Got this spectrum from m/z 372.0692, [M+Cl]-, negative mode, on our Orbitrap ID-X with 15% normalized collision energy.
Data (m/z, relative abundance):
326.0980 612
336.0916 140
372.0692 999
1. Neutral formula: C16H19NO5S
2. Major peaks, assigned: 336.0916 C16H18NO5S-
3. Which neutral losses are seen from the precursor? ClH (hydrogen chloride) to 336.0916
4. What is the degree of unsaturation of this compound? 8
5. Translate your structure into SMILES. CC(=O)OC(C)(C)C(=O)NCC(O)(c1ccco1)c1cccs1
